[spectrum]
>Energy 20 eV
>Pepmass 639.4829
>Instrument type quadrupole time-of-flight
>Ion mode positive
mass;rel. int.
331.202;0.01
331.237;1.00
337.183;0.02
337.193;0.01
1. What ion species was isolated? [2M+Na]+
2. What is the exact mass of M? 308.2464
3. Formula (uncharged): C18H32N2O2
4. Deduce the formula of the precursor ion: C36H64N4NaO4+
5. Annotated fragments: 331.237 C18H32N2NaO2+
